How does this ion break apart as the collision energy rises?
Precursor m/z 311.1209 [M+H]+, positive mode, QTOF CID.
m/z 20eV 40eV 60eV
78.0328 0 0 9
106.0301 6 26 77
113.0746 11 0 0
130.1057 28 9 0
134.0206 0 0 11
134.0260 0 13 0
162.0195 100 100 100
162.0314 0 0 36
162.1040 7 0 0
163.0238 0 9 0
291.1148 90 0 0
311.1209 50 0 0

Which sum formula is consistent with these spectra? C15H16F2N2O3. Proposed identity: N-[(4,4-difluorocyclohexyl)methyl]-2-oxo-2,3-dihydro-1,3-benzoxazole-4-carboxamide. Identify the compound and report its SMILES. C1(F)(F)CCC(CNC(=O)c2cccc3oc(=O)[nH]c23)CC1.
